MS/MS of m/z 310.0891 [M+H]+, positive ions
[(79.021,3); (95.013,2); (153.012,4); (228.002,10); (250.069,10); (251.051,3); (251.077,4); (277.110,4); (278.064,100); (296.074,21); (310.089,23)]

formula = C18H15NO2S
neutral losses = CH4O (methanol) to 278.064
smiles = COC(=O)c1c(-c2ccc(-c3ccccc3)cc2)csc1N
instrument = Orbitrap ID-X
collision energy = NCE 30
